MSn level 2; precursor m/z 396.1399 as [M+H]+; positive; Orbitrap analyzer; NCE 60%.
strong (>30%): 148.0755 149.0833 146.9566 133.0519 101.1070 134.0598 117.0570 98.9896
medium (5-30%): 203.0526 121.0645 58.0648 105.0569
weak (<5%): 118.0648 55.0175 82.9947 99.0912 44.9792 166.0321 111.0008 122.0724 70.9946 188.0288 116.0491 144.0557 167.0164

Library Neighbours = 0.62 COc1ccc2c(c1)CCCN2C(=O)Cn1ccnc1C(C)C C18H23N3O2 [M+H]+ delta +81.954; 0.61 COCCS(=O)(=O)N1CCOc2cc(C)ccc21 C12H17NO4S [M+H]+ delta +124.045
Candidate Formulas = C15H23F2N3O5S (-0.1 ppm), C13H25F4N3O2S2 (+0.5 ppm), C18H25N3O3S2 (-2.8 ppm); 70 CHNOPSFCl formulas within 5 ppm
Formula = C18H25N3O3S2
Rdbe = 8
Smiles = COc1ccc(C(CNS(=O)(=O)c2cccs2)N2CCN(C)CC2)cc1
